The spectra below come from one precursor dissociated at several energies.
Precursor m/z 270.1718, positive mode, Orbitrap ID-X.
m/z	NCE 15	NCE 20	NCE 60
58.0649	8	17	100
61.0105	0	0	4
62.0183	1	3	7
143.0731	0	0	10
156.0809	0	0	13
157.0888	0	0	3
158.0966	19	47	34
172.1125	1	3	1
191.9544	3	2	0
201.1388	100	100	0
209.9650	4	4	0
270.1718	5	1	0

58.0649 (C3H8N+) becomes the base peak at high energy, while 201.1388 (C13H17N2+) holds that role at low energy.
So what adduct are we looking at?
[M+H]+
What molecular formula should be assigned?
C15H19N5
Elucidated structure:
n1cnn(Cc2ccc3[nH]cc(CCN(C)C)c3c2)c1
What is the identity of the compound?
rizatriptan
